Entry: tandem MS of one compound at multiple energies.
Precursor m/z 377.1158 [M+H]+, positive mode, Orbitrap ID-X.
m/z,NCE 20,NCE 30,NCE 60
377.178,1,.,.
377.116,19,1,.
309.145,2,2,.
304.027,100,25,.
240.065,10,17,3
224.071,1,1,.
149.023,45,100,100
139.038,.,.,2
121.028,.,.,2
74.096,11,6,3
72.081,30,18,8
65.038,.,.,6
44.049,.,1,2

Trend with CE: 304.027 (C14H10NO5S+) dominant early, 149.023 (C8H5O3+) dominant late.
What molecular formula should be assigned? C18H20N2O5S. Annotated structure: CCN(CC)S(=O)(=O)c1ccc(NC(=O)c2ccc3c(c2)OCO3)cc1.
